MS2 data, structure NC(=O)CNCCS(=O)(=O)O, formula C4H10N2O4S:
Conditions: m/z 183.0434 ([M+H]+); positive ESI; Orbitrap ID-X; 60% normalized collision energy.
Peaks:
56.049(100) = C3H6N+,
120.011(12) = C3H6NO2S+,
62.990(11) = CH3OS+,
138.022(8) = C3H8NO3S+,
115.981(7),
46.995(7) = CH3S+,
62.018(6),
61.011(4),
79.021(3),
45.033(2) = C2H5O+,
41.026(2) = C2H3N+
